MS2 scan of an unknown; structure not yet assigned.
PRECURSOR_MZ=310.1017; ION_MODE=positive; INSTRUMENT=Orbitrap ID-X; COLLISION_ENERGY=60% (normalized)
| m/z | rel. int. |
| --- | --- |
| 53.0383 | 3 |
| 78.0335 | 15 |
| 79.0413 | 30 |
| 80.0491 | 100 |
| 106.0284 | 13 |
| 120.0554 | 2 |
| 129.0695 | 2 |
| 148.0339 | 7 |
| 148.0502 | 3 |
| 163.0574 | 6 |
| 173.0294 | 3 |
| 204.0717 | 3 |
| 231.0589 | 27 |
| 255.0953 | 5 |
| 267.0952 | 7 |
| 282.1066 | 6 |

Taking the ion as [M+H]+, the neutral mass is 310.1017 - 1.0073 = 309.0944 Da.
5 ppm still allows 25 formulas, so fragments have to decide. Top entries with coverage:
C12H18F2NO4P +0.9 ppm, 93%
C14H16FN3O2S -1.0 ppm, 100%
C11H14F3N3O4 +2.5 ppm, 92%
C17H15N3OS +2.7 ppm, 100%
Fragment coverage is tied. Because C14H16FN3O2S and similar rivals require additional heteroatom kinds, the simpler C17H15N3OS is chosen (+2.7 ppm; RDBE 12).
Peak-by-peak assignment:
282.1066 C16H16N3S+, loss of carbon monoxide (CO)
231.0589 C12H11N2OS+, loss of C5H5N
173.0294 C10H7NS+, loss of C7H9N2O
106.0284 C6H4NO+, loss of C11H12N2S
80.0491 C5H6N+, loss of C12H10N2OS
79.0413 C5H5N+, loss of C12H11N2OS
78.0335 C5H4N+, loss of C12H12N2OS
Substructure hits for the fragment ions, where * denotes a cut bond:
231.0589 *C(=O)Nc1nc(-c2ccc(C)c(C)c2)cs1
106.0284 *C(=O)c1ccncc1
80.0491 *c1ccncc1
79.0413 *c1ccncc1
The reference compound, O=C(Nc1nc(-c2ccc(C)c(C)c2)cs1)c1ccncc1, has the formula C17H15N3OS.
